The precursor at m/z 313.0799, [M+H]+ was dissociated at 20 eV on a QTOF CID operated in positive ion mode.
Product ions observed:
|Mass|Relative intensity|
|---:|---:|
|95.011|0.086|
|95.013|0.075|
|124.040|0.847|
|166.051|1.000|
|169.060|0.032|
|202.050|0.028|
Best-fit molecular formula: C14H11F3N2O3. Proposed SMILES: O=C(CCNC(=O)c1ccco1)Nc1ccc(F)c(F)c1F.
